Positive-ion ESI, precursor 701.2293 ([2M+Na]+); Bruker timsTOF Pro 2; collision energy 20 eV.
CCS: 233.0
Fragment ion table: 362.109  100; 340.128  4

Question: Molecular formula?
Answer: C16H16F3N3O2
